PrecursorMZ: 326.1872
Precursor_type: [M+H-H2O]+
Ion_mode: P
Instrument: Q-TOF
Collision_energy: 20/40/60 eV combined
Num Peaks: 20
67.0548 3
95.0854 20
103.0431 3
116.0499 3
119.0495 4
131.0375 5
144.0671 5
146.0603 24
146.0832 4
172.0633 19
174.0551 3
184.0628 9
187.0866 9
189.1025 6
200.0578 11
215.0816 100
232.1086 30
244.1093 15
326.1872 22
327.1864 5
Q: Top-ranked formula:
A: C19H25N3O3
Q: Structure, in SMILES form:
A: COc1ccc(-n2nc(C(=O)NCC3(O)CCCC3C)cc2C)cc1
